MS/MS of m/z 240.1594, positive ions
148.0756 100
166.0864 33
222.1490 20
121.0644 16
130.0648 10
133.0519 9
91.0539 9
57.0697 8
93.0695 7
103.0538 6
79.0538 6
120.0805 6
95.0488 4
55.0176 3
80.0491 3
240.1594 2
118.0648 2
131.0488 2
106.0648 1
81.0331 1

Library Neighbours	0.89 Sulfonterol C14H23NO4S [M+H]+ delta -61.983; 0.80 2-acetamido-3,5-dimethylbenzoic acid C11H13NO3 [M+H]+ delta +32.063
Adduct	[M+H]+
Candidate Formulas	C13H21NO3 (-0.1 ppm), C6H21N7OS (-3.0 ppm), C10H22FNO4 (-4.9 ppm); 6 CHNOPSFCl formulas within 5 ppm
Formula	C13H21NO3
Fragments	222.1490 C13H20NO2+, 166.0864 C9H12NO2+, 148.0756 C9H10NO+
Diagnostic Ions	91.0539 = benzyl/tropylium; 57.0697 = butyl cation
Smiles	CC(C)(C)NCC(O)c1ccc(O)c(CO)c1
Name	Salbutamol
Instrument	Orbitrap ID-X
Collision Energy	stepped or merged NCE 15/20/30/60
